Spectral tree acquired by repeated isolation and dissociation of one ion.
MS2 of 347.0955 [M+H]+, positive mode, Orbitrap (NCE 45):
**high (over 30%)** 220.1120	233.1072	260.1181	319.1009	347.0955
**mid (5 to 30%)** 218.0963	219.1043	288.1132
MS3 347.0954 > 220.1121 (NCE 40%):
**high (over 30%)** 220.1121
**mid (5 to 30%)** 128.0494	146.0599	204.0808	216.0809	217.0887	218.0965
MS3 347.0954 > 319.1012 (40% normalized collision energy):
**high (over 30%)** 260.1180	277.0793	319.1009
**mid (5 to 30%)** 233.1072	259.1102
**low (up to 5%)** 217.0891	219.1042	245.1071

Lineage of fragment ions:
C19H15N4OS+ -(C3HN3OS)-> C16H14N+
C19H15N4OS+ -(CO)-> C18H15N4S+
- Which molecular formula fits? C19H14N4OS
- Write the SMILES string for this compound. Cc1ccccc1-c1cc(C(=O)Nc2nncs2)c2ccccc2n1
